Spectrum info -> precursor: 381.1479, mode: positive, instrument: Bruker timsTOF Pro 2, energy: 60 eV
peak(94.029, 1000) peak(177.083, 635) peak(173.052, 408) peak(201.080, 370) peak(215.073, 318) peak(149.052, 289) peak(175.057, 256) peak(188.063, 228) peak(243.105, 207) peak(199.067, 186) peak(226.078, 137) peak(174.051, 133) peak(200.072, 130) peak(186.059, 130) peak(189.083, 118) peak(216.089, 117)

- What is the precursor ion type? [M+H]+
- Neutral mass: 380.1397
- Candidate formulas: C13H23Cl2FN8 (-0.1 ppm), C19H17FN6O2 (+2.4 ppm), C11H21FN8O4S (+4.1 ppm), C15H23ClF2N4O3 (-5.4 ppm); 119 CHNOPSFCl formulas within 10 ppm
- Suggest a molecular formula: C19H17FN6O2
- Can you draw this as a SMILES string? N#Cc1c(CCCNC(=O)c2ncccc2O)nn(-c2ccc(F)cc2)c1N
